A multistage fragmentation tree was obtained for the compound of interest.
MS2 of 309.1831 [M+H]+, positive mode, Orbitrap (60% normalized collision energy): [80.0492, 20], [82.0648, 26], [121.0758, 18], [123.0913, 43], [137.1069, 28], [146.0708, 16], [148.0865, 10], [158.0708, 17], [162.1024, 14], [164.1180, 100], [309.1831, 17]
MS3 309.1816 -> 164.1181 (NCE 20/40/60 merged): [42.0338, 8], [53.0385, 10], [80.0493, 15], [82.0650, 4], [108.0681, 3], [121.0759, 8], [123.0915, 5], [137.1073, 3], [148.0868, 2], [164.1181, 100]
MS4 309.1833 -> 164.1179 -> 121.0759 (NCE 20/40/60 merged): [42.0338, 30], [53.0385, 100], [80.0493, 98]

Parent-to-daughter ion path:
C17H21N6+ -(C8H7N3)-> C9H14N3+ -(C2H5N)-> C7H9N2+
1. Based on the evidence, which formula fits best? C17H20N6
2. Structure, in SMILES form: C1CN(c2cnccc2C#N)CCN1c1nc(C)nc(C)c1C
3. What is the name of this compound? 3-[4-(2,5,6-trimethylpyrimidin-4-yl)piperazin-1-yl]pyridine-4-carbonitrile
